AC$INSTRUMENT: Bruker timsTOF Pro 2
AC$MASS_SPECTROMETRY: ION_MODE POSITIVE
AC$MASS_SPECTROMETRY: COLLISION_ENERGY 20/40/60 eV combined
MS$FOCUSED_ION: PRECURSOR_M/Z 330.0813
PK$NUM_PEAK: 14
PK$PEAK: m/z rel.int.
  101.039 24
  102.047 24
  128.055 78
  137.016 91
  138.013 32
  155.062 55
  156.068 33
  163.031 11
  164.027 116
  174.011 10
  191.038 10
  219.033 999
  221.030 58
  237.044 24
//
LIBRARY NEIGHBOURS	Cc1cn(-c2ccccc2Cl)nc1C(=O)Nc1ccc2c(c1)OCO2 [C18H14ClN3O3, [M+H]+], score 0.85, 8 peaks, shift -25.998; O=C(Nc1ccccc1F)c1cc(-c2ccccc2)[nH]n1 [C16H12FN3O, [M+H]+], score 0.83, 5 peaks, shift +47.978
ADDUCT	[M+H]+
CANDIDATE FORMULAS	C9H20ClN5O2S2 (-2.0 ppm), C17H13ClFN3O (+2.8 ppm), C12H19ClF2NO3P (-5.7 ppm), C12H16ClN5O2S (+8.2 ppm), C12H15F4NO3S (+9.6 ppm); 72 CHNOPSFCl formulas within 10 ppm
FORMULA	C17H13ClFN3O
RDBE	12
SMILES	Cc1c(C(=O)Nc2ccccc2F)n[nH]c1-c1ccc(Cl)cc1
NAME	5-(4-chlorophenyl)-N-(2-fluorophenyl)-4-methyl-1H-pyrazole-3-carboxamide
